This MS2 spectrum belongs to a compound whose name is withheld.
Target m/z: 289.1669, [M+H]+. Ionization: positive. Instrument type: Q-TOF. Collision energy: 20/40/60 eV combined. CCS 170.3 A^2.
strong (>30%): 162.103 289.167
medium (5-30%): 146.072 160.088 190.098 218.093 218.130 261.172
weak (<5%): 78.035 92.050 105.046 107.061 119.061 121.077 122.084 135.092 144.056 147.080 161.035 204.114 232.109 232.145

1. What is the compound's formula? C15H20N4O2
2. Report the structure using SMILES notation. n1c(C(=O)N2CCCC2)cccc1N1CCN(C)C(=O)C1
3. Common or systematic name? 1-methyl-4-[6-(pyrrolidine-1-carbonyl)pyridin-2-yl]piperazin-2-one
